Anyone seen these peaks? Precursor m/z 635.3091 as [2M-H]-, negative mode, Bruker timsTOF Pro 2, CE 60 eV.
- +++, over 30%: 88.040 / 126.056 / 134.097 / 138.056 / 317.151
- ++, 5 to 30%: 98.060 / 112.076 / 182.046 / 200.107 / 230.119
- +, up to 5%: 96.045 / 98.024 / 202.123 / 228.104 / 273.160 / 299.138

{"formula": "C17H22N2O4", "fragments": "317.151 C17H21N2O4-, 138.056 C7H8NO2-, 134.097 C9H12N-, 126.056 C6H8NO2-, 88.040 C3H6NO2-", "smiles": "Cc1cc(C)c(N2CC(C(=O)NC(C)C(=O)O)CC2=O)c(C)c1"}
